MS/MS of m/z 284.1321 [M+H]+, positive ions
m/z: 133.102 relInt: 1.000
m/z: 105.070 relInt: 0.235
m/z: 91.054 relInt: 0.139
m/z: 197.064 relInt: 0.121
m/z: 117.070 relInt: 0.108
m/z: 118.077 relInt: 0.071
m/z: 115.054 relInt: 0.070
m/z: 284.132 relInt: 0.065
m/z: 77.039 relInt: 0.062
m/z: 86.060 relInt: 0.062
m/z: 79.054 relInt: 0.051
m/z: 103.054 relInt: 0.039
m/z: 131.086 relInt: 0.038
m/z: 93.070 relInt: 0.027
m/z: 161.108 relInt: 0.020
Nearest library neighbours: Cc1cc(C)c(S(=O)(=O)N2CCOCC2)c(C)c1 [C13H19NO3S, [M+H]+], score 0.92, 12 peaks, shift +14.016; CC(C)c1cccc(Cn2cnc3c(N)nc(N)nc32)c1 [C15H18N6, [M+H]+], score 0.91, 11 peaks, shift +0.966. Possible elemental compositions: C14H19ClFN3 (-1.2 ppm), C11H22FNO4S (-1.9 ppm), C14H21NO3S (+2.2 ppm), C8H22N5O2PS (+5.8 ppm); 18 CHNOPSFCl formulas within 10 ppm. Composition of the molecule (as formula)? C14H21NO3S. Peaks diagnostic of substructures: 77.039 = phenyl. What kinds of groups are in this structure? sulfonamide; benzene ring; morpholine. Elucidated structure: Cc1cc(S(=O)(=O)N2CCOCC2)c(C)c(C)c1C. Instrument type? Bruker timsTOF Pro 2. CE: stepped 20/40/60 eV. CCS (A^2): 162.2.
